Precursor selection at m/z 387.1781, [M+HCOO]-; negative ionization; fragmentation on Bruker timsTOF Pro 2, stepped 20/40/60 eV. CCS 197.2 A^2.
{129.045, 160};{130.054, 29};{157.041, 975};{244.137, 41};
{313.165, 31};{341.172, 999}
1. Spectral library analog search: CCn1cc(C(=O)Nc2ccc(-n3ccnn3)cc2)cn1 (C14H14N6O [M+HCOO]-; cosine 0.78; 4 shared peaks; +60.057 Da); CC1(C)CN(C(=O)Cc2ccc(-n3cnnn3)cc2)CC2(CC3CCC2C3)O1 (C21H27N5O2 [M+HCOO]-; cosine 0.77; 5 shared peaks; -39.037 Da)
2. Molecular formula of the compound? C17H22N6O2
3. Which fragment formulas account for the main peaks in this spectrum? 341.172 C17H21N6O2-
4. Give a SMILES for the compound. CC(=O)N1CCN(C(=O)Cc2ccc(-n3cnnn3)cc2)C(C)(C)C1
